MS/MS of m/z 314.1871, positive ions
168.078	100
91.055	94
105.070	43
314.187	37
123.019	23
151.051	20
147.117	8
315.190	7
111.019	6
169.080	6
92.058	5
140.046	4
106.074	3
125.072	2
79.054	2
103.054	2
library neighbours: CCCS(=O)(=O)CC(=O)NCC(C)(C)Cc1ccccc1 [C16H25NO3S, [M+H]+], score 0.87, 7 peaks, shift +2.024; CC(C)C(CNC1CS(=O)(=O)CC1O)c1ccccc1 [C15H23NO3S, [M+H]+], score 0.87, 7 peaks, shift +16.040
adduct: [M+H]+
neutral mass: 313.1790
formula: C18H23N3O2
fragments: 168.078 C7H10N3O2+; 105.070 C8H9+; 91.055 C7H7+
name: N-(3-methyl-1-phenylbutyl)-5H,6H,7H-pyrazolo[3,2-b][1,3]oxazine-3-carboxamide
smiles: CC(C)CC(NC(=O)c1cnn2c1OCCC2)c1ccccc1
instrument: Bruker timsTOF Pro 2
collision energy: stepped 20/40/60 eV
ccs: 178.8
